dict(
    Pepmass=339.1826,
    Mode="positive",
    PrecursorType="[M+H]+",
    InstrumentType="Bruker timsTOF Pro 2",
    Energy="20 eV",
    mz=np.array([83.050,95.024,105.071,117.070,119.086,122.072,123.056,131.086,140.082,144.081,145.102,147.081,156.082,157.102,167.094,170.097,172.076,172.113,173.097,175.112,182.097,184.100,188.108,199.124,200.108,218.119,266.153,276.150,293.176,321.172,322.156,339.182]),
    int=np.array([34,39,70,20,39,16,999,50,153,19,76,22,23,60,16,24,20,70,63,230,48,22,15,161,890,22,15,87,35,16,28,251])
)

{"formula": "C19H22N4O2", "name": "5-(1-ethyl-1H-pyrazol-3-yl)-3-[4-(4-methylphenyl)oxan-4-yl]-1,2,4-oxadiazole", "smiles": "CCn1ccc(-c2nc(C3(c4ccc(C)cc4)CCOCC3)no2)n1"}
